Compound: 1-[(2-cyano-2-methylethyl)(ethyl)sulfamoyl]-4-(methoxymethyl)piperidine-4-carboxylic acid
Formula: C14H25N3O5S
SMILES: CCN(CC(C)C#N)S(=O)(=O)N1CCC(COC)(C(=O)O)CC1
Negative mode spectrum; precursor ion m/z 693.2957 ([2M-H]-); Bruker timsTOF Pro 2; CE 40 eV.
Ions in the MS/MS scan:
                 mass    relative abundance
===========================================
              123.022                    29
              203.086                   308
              279.102                    31
              346.144                   999
